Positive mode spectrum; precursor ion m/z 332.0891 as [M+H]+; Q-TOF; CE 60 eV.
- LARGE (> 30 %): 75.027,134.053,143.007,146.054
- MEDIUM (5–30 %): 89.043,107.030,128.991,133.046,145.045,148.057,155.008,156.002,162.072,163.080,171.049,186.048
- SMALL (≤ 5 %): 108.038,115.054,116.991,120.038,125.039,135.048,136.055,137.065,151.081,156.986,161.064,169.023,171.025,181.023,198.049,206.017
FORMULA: C15H19ClFNO2S
SMILES: Fc1cc(C2OCCC2NC(=O)CC(C)SC)ccc1Cl
NAME: rac-N-[(2R,3S)-2-(4-chloro-3-fluorophenyl)oxolan-3-yl]-3-(methylsulfanyl)butanamide
